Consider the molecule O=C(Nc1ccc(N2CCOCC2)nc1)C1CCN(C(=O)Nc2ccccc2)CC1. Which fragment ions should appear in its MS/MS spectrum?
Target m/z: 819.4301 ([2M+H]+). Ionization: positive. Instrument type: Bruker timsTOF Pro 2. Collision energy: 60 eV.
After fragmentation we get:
1) 112.0763 : 100 [C6H10NO+]
2) 206.0927 : 53 [C10H12N3O2+]
3) 317.1614 : 30 [C16H21N4O3+]
4) 410.2184 : 28 [C22H28N5O3+]
5) 207.0900 : 4
6) 180.1158 : 4
7) 274.1537 : 3 [C15H20N3O2+]
8) 84.0800 : 3 [C5H10N+]
CCS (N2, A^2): 278.6
